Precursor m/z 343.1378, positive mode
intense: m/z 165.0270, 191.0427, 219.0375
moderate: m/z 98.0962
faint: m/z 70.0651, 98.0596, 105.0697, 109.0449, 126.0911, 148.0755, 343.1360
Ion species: [M+H]+. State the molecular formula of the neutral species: C15H17F3N4O2. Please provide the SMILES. CC(C(=O)NC1(C#N)CCCCC1)n1nc(C(F)(F)F)ccc1=O. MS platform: Orbitrap ID-X. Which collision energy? merged NCE 15/20/60.
